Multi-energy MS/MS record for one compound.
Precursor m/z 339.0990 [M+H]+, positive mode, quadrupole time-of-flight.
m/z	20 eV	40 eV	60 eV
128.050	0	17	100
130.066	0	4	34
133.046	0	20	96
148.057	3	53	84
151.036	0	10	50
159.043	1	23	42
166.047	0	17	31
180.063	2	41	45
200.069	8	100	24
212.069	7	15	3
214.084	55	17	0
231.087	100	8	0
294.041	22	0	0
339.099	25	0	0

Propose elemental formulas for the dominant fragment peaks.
294.041 C11H11F3NO3S+, 214.084 C11H11F3N+, 212.069 C11H9F3N+, 200.069 C10H9F3N+, 159.043 C8H6F3+, 130.066 C9H8N+
Write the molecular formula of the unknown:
C13H17F3N2O3S
Structure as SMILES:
CN(C)S(=O)(=O)N1CCOC(c2ccccc2C(F)(F)F)C1
